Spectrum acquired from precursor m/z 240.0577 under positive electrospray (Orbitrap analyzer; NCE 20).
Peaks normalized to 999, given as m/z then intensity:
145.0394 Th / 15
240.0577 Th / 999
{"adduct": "[M+H]+", "candidate_formulas": "C10H7F2N3O2 (-0.9 ppm), C15H10ClN (+1.0 ppm), C13H6FN3O (+3.9 ppm); 8 CHNOPSFCl formulas within 5 ppm", "formula": "C10H7F2N3O2", "smiles": "O=C(O)c1cnn(-c2ccncc2)c1C(F)F"}
